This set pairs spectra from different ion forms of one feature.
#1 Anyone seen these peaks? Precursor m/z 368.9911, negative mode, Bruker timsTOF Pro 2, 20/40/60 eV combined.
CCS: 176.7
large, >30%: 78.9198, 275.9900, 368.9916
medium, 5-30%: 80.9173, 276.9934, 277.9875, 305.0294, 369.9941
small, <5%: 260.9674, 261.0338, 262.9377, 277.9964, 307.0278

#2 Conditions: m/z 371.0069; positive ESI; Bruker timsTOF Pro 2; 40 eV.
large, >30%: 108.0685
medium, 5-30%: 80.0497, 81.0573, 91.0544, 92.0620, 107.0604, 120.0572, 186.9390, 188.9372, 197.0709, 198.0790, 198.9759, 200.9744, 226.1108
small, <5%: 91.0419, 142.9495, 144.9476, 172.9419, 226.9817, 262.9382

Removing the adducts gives 369.9984 from 368.9911 as [M-H]-, 369.9996 from 371.0069 as [M+H]+.
{"formula": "C14H15BrN2O3S", "fragments": "from the [M+H]+ precursor, 198.9759 C8H8BrO+, 120.0572 C8H8O+, 108.0685 C6H8N2+, 92.0620 C7H8+, 91.0544 C7H7+", "smiles": "CCOc1cc(S(=O)(=O)Nc2ncccc2C)ccc1Br"}
